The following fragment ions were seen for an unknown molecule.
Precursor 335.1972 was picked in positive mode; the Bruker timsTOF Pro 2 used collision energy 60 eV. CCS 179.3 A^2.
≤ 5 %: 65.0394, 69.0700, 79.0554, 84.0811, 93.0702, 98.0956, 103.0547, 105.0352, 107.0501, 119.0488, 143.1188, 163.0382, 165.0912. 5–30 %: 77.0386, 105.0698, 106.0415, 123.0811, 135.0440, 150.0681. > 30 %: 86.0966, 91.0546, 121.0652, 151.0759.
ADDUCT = [M+H]+
FORMULA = C18H26N2O4
SMILES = COc1ccc(OC)c(CCC(=O)NCC(=O)N2CCCCC2)c1
